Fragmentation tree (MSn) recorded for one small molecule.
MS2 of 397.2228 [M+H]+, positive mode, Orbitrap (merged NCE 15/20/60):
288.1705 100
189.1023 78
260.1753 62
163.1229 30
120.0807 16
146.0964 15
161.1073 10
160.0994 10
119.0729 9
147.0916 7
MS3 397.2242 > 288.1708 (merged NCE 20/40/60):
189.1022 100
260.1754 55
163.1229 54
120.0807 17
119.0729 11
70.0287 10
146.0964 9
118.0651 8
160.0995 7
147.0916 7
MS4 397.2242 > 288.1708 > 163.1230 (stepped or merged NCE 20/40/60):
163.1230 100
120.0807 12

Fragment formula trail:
C22H29N4O3+ -(C6H7NO)-> C16H22N3O2+ -(C6H7NO2)-> C10H15N2+
Predicted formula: C22H28N4O3
Proposed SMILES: CC(C)C(NC(=O)N1CCN(c2ccccc2)CC1)C(=O)Nc1ccc(O)cc1
